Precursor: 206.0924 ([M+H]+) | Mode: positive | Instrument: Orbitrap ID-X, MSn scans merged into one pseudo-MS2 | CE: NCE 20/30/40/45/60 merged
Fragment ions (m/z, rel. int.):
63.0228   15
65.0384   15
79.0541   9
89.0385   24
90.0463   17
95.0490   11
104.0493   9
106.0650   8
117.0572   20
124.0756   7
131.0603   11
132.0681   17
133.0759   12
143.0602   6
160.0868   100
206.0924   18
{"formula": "C10H11N3O2", "smiles": "c1c(C)cnc2c1c(C)nn2CC(=O)O"}
